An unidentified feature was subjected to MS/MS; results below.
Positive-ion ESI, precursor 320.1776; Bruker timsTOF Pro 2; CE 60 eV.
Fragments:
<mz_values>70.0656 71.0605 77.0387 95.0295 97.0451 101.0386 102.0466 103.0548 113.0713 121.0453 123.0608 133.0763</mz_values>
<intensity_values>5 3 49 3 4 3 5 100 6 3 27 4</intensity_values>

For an [M+H]+ ion, the uncharged species has mass 320.1776 - 1.0073 = 319.1703 Da.
Considering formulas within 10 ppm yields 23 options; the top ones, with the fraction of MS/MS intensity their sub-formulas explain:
C17H22FN3O2 +2.3 ppm, 100%
C17H25N3OS -4.7 ppm, 100%
C12H20F3N7 -9.1 ppm, 99%
Both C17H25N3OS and C17H22FN3O2 rationalize the MS/MS pattern to the same extent, and the correct formula is C17H22FN3O2 (+2.3 ppm, RDBE 8).
Identify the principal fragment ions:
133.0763 C8H9N2+, loss of C9H14FNO2
123.0608 C8H8F+, loss of C9H15N3O2
113.0713 C5H9N2O+, loss of C12H14FNO
103.0548 C8H7+, loss of C9H16FN3O2
97.0451 C6H6F+, loss of C11H17N3O2
95.0295 C6H4F+, loss of C11H19N3O2
77.0387 C6H5+, loss of C11H18FN3O2; phenyl
71.0605 C3H7N2+, loss of C14H16FNO2
70.0656 C4H8N+, loss of C13H15FN2O2
The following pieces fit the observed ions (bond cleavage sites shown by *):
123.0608 *C(C)c1cccc(F)c1
113.0713 *C(=O)N1CCN(*)CC1
103.0548 *c1cccc(C(*)C)c1
97.0451 *c1cccc(F)c1
Spectrum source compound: CC(c1cccc(F)c1)N1CCN(C(=O)C(=O)NC2CC2)CC1, C17H22FN3O2.
